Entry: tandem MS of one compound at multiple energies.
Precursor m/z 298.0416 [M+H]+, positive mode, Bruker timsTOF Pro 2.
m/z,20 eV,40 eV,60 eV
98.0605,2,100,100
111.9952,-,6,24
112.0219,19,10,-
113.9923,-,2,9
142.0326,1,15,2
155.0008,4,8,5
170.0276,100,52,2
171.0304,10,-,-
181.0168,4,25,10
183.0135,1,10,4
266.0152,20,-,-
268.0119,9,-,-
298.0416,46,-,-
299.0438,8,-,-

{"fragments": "266.0152 C11H9ClN3OS+, 170.0276 C7H8NO2S+, 142.0326 C6H8NOS+, 112.0219 C5H6NS+, 111.9952 C5H3ClN+", "formula": "C12H12ClN3O2S", "smiles": "c1(C(=O)Nc2ncccc2Cl)sc(COC)nc1C", "name": "N-(3-chloropyridin-2-yl)-2-(methoxymethyl)-4-methyl-1,3-thiazole-5-carboxamide"}
